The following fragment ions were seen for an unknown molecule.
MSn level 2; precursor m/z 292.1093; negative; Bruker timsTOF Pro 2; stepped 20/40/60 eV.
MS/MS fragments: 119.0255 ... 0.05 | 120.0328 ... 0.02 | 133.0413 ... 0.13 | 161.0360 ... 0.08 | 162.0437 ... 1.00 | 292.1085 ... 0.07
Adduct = [M-H]-
Precursor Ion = C17H14N3O2-
Formula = C17H15N3O2
Rdbe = 12
Groups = lactam; aniline nitrogen; nitrile; benzene ring
Smiles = CC(Nc1ccc2c(c1)OCC(=O)N2)c1cccc(C#N)c1
